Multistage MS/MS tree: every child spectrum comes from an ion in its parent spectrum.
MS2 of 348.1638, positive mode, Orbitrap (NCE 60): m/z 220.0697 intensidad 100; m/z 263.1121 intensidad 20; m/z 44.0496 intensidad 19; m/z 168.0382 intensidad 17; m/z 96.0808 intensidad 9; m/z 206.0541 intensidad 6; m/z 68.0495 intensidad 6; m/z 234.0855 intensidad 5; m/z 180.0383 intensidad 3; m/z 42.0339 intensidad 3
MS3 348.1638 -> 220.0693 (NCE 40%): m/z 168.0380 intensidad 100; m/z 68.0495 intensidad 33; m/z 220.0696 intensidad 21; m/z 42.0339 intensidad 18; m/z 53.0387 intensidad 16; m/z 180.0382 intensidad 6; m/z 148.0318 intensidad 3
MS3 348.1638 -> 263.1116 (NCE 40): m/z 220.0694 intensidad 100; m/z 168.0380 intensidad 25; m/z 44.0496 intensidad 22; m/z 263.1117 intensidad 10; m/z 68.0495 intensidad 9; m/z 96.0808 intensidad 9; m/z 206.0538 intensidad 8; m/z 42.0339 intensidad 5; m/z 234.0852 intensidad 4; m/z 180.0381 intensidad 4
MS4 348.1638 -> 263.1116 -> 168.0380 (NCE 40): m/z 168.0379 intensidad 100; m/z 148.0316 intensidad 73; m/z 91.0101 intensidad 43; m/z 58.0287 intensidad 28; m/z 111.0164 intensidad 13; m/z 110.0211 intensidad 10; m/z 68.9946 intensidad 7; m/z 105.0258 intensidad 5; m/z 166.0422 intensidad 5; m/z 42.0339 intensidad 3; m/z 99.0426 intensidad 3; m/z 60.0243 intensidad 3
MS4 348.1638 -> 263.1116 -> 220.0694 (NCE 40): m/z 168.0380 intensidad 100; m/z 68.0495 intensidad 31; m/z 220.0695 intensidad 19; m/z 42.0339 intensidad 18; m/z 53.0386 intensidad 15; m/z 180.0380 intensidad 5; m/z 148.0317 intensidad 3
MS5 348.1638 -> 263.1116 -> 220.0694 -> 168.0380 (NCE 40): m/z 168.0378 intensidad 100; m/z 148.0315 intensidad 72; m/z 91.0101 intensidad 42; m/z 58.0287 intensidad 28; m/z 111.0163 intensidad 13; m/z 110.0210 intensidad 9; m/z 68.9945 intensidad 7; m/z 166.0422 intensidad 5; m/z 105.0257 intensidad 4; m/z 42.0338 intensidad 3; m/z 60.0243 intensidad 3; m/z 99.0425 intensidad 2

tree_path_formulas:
C14H21F3N5O2+ -(C6H12N2O)-> C8H9F3N3O+
C14H21F3N5O2+ -(C4H7NO)-> C10H14F3N4O+ -(C6H9N)-> C4H5F3N3O+
C14H21F3N5O2+ -(C4H7NO)-> C10H14F3N4O+ -(C2H5N)-> C8H9F3N3O+ -(C4H4)-> C4H5F3N3O+
1. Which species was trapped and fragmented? [M+H]+
2. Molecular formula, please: C14H20F3N5O2
3. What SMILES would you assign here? Cn1c(C(F)(F)F)nn(C2CCN(CC(=O)NC3CC3)CC2)c1=O
